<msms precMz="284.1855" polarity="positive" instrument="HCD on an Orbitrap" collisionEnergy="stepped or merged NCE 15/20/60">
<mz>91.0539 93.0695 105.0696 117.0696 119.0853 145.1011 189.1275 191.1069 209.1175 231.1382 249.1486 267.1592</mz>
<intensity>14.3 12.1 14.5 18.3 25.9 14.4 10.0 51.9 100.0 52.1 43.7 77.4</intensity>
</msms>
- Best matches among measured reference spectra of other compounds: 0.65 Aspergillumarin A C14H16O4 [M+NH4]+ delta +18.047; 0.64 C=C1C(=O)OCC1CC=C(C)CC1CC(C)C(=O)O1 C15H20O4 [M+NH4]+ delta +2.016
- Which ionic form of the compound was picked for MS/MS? [M+NH4]+
- Anyone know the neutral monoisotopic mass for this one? 266.1518
- Neutral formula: C15H22O4
- Which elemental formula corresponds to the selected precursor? C15H26NO4+
- Peak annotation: 267.1592 C15H23O4+, 231.1382 C15H19O2+, 209.1175 C12H17O3+
- What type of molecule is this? Organooxygen compounds / Alcohols and polyols
- Biosynthetic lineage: Terpenoids; Sesquiterpenoids; Iphionane sesquiterpenoids
- Structure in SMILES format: C=C(C(=O)O)C1CCC2(C)CCC(O)C2(C(C)=O)C1
- Putative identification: Cyperanic acid
- Anyone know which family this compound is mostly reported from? Asteraceae
